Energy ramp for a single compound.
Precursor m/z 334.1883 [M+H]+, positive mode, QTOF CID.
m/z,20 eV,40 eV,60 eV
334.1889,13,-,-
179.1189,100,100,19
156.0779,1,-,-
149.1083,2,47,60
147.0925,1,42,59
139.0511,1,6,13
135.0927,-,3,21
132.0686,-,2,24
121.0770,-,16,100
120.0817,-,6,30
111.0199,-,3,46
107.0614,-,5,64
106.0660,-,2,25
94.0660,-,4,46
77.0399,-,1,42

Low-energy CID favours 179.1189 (C10H15N2O+), whereas high-energy CID favours 121.0770 (C7H9N2+).
Annotate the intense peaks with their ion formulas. 179.1189 C10H15N2O+, 149.1083 C9H13N2+, 147.0925 C9H11N2+, 139.0511 C6H7N2O2+, 135.0927 C8H11N2+, 132.0686 C8H8N2+, 121.0770 C7H9N2+, 120.0817 C8H10N+
Formula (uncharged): C16H23N5O3
Give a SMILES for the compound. CCOc1cc(C(=O)NC2CCCc3cnn(CCOC)c32)n[nH]1
